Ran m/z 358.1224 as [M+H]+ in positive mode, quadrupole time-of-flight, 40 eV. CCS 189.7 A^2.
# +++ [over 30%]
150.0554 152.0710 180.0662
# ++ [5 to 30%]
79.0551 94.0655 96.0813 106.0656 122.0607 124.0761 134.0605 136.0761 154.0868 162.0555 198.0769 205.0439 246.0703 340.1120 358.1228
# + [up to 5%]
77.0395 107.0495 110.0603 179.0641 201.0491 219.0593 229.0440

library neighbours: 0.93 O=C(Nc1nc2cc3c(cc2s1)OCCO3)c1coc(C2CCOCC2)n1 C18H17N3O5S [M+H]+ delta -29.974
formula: C18H19N3O3S
fragments: 180.0662 C9H10NO3+; 152.0710 C8H10NO2+; 150.0554 C8H8NO2+; 124.0761 C7H10NO+; 94.0655 C6H8N+
smiles: Cc1cc(C)c2nc(NC(=O)c3coc(C4CCOCC4)n3)sc2c1
